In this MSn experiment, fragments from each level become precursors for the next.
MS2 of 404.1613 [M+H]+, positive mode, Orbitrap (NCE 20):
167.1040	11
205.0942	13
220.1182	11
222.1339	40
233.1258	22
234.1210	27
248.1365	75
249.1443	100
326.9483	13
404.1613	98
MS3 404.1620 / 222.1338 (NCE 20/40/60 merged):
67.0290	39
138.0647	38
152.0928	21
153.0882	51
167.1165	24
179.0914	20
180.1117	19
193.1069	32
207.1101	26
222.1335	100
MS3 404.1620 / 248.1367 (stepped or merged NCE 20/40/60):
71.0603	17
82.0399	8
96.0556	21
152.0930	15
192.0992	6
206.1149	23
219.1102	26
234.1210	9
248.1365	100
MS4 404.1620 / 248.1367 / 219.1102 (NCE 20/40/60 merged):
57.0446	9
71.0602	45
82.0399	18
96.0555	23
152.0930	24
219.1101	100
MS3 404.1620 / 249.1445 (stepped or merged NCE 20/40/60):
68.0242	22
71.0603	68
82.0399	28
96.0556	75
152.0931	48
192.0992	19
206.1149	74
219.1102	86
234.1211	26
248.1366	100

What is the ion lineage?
C16H22N9O2S+, minus C7H8O2S gives C9H14N9+, minus CH3N gives C8H11N8+
C16H22N9O2S+, minus C7H7O2S gives C9H15N9+
{"formula": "C16H21N9O2S", "smiles": "Cc1ccc(S(=O)(=O)N(c2nc(N(C)C)nc(N(C)C)n2)n2cnnc2)cc1"}
